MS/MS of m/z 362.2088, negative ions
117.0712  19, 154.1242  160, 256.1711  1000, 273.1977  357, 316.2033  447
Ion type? [M+HCOO]-
Mass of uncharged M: 317.2103
Candidate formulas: C18H27N3O2 (+0.9 ppm), C11H27N9S (-1.3 ppm), C13H28ClN7 (+3.5 ppm), C14H23N9 (+9.3 ppm); 12 CHNOPSFCl formulas within 10 ppm
Give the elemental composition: C18H27N3O2
Fragment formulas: 316.2033 C18H26N3O2-, 273.1977 C17H25N2O-, 256.1711 C17H22NO-, 154.1242 C9H16NO-
Compound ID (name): 3-(carbamoylamino)-N-cycloheptyl-3-(3-methylphenyl)propanamide
What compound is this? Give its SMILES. Cc1cccc(C(CC(=O)NC2CCCCCC2)NC(N)=O)c1
MS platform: Bruker timsTOF Pro 2
Energy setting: stepped 20/40/60 eV
Collision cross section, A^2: 193.2
